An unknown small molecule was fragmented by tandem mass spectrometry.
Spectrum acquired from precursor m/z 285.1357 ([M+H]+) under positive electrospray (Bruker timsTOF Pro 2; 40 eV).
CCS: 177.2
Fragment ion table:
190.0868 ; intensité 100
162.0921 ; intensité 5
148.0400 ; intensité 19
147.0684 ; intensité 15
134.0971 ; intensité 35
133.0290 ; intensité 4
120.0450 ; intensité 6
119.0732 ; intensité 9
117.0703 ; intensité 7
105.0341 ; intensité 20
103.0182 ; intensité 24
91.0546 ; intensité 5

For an [M+H]+ ion, the uncharged species has mass 285.1357 - 1.0073 = 284.1284 Da.
Q: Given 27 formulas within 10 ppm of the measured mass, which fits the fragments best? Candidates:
C12H17FN4O3 -0.2 ppm, 100%
C13H21N2O3P -2.0 ppm, 100%
C15H16N4O2 +3.9 ppm, 100%
C10H17ClN8 +6.9 ppm, 100%
Although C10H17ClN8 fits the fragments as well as C15H16N4O2 does, the formula is C15H16N4O2 (+3.9 ppm, RDBE 10).
Breaking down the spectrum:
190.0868 C11H12NO2+, loss of C4H5N3
148.0400 C8H6NO2+, loss of C7H11N3
134.0971 C9H12N+, loss of C6H5N3O2
105.0341 C7H5O+, loss of C8H12N4O; benzoyl
103.0182 C7H3O+, loss of C8H14N4O
Fragment-to-structure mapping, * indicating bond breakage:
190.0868 *C(=O)c1ccc(C(=O)NC(C)C)cc1
All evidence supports C15H16N4O2 with the connectivity CC(C)NC(=O)c1ccc(C(=O)Nc2cnccn2)cc1.
